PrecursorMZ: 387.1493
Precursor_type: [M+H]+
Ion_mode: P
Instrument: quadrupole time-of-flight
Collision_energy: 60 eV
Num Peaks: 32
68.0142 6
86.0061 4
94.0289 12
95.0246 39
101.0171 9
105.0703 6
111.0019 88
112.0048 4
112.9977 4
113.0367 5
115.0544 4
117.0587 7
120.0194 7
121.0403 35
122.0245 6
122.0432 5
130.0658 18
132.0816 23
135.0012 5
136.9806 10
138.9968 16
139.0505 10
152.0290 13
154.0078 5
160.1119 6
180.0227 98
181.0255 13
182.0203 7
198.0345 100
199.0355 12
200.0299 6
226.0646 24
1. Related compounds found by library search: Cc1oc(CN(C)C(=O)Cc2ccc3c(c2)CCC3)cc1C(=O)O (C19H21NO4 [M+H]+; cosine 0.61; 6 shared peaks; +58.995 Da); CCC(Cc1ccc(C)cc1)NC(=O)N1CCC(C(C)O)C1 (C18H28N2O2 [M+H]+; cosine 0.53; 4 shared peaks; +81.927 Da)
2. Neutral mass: 386.1413
3. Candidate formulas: C12H28ClN6O2PS (-0.1 ppm), C19H22N4O3S (+2.0 ppm), C18H26O7S (+5.4 ppm), C23H24ClFO2 (-7.4 ppm), C18H27ClF4S (-9.8 ppm); 122 CHNOPSFCl formulas within 10 ppm
4. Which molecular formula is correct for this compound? C19H22N4O3S
5. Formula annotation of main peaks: 180.0227 C7H6N3OS+; 121.0403 C6H5N2O+; 111.0019 C4H3N2S+
6. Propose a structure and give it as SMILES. CCOC(=O)c1cnc(SC(C)C(=O)N2CCc3ccccc3C2)nc1N
